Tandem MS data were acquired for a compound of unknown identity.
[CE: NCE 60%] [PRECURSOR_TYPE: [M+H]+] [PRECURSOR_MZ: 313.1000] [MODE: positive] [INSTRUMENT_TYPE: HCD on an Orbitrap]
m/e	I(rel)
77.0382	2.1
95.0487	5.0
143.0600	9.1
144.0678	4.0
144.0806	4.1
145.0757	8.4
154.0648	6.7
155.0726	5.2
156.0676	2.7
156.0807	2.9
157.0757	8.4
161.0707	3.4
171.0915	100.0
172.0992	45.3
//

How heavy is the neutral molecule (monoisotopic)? 312.0932. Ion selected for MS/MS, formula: C17H17N2O2S+. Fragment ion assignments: 172.0992 C11H12N2+, 171.0915 C11H11N2+, 143.0600 C9H7N2+. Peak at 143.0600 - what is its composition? C9H7N2+. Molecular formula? C17H16N2O2S. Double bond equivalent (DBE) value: 11. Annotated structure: Nc1cccc2c1c1c(n2S(=O)(=O)c2ccccc2)CCC1. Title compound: 4-(phenylsulfonyl)-1,2,3,4-tetrahydrocyclopenta[b]indol-8-amine.
